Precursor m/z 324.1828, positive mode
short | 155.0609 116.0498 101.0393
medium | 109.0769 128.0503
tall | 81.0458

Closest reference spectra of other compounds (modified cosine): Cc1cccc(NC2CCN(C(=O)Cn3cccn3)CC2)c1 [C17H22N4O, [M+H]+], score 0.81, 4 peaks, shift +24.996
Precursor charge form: [M+H]+
What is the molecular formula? C18H21N5O
Structural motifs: amide, benzene ring, pyridine, pyrazole
Proposed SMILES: CCNC(=O)c1cc(NCc2ccnn2CC)nc2ccccc12
Which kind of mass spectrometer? Bruker timsTOF Pro 2
CE: 60 eV
CCS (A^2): 180.9
